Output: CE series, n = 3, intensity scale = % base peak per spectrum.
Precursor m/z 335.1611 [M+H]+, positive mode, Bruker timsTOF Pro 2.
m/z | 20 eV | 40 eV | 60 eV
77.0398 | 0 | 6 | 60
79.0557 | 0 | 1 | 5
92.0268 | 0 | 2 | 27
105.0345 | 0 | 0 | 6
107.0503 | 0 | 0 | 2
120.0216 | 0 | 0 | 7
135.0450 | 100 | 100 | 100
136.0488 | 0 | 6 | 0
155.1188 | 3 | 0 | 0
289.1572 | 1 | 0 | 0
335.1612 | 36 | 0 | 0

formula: C17H22N2O5
smiles: COc1ccccc1C(=O)N1CCN(C2(C(=O)O)CCOC2)CC1
